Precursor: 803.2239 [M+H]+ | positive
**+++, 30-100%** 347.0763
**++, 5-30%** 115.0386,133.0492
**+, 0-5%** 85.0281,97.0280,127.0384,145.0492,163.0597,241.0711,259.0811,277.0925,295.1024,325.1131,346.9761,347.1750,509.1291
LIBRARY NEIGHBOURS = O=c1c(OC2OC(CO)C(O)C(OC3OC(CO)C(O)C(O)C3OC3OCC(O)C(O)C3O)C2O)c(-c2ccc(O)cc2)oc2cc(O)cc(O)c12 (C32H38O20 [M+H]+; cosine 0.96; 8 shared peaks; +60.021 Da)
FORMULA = C34H42O22
FRAGMENTS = 347.0763 C17H15O8+; 145.0492 C6H9O4+; 133.0492 C5H9O4+; 115.0386 C5H7O3+
SMILES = COc1cc(-c2oc3cc(O)c(OC)c(O)c3c(=O)c2OC2OC(COC3OC(CO)C(O)C(O)C3O)C(O)C(O)C2OC2OCC(O)(CO)C2O)ccc1O
NAME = 3-O-[b-D-Apiofuranosyl-(1-2)-[b-D-glucopyranosyl-(
INSTRUMENT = Orbitrap ID-X
COLLISION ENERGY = NCE 15
